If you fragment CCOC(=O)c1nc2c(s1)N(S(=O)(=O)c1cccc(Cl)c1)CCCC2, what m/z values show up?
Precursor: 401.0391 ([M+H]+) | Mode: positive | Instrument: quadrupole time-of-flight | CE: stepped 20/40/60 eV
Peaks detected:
```text
94.0663	0.02
109.9945	0.07
119.0611	0.02
124.0122	0.06
125.0302	0.26 "C6H7NS+"
130.9725	0.02
137.0176	0.02 "C6H5N2S+"
151.0333	0.10 "C7H7N2S+"
152.0410	0.24 "C7H8N2S+"
158.9675	0.10
180.0361	0.29
226.0778	0.04 "C10H14N2O2S+"
354.9986	1.00 "C14H12ClN2O3S2+"
373.0090	0.02 "C14H14ClN2O4S2+"
401.0396	0.48 "C16H18ClN2O4S2+"
```
